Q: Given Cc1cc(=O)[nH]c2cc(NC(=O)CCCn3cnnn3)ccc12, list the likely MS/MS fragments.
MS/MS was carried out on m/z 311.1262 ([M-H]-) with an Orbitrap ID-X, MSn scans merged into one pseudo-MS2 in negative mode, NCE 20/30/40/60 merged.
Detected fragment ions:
41.998,9
42.009,3
69.020,85
109.040,2
172.064,2
173.072,100
241.098,3
311.125,7
